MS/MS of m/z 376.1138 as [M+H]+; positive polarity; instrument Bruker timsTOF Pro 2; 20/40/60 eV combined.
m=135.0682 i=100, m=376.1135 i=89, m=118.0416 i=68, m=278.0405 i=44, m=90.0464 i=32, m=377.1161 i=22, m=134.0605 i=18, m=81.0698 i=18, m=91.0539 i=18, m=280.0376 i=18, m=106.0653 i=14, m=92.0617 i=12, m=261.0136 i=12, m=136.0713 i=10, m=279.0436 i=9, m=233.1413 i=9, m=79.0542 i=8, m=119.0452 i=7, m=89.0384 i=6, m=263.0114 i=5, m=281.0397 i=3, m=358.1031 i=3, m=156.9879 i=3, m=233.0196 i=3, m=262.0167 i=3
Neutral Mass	375.1060
Formula	C20H22ClNO2S
Smiles	O=C(NC1CCC(O)CC1)c1ccc(CSc2ccc(Cl)cc2)cc1
